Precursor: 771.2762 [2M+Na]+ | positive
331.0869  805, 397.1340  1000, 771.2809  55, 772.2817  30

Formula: C20H20F2N2O3
Instrument: Bruker timsTOF Pro 2
Collision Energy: 20/40/60 eV combined
Ccs: 263.9
